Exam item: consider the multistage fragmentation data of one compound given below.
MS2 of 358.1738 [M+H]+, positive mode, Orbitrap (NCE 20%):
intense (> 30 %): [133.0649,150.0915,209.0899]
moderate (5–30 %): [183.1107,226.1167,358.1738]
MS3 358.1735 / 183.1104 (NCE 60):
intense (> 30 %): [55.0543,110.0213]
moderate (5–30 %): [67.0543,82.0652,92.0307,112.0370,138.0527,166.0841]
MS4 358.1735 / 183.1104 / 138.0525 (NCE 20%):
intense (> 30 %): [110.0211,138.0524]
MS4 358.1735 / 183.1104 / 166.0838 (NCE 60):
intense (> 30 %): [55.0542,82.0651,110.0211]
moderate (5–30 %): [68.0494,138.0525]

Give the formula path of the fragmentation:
C17H23F3N3O2+, minus C10H9NO2 gives C7H14F3N2+, minus C2H7N gives C5H7F3N+
C17H23F3N3O2+, minus C10H9NO2 gives C7H14F3N2+, minus H3N gives C7H11F3N+
{"formula": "C17H22F3N3O2", "smiles": "O=C(NCC1CCN(CC(F)(F)F)C1)NC1c2ccccc2CC1O"}
